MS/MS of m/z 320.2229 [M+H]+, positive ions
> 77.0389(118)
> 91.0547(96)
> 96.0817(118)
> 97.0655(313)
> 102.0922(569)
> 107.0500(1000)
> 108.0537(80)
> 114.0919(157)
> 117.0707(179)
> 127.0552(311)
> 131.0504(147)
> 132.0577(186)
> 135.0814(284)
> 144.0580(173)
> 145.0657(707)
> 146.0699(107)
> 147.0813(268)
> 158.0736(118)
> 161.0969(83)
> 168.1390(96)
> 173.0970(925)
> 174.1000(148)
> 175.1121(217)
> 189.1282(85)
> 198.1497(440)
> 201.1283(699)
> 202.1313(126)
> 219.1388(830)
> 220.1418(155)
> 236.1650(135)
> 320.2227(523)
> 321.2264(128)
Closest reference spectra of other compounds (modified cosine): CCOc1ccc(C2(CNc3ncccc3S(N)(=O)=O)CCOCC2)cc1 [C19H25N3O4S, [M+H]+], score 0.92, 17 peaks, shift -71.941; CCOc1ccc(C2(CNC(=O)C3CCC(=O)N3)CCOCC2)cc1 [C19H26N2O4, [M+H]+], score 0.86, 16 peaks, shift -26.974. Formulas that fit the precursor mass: C12H29N7OS (+0.6 ppm), C19H29NO3 (+2.8 ppm), C14H30ClN5O (+5.4 ppm); 10 CHNOPSFCl formulas within 10 ppm. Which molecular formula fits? C19H29NO3. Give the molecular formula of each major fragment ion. 219.1388 C14H19O2+, 173.0970 C12H13O+, 107.0500 C7H7O+. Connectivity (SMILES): CCOc1ccc(C2(CNC(=O)CC(C)C)CCOCC2)cc1. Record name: N-{[4-(4-ethoxyphenyl)oxan-4-yl]methyl}-3-methylbutanamide. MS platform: Bruker timsTOF Pro 2. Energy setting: stepped 20/40/60 eV. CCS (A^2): 182.9.
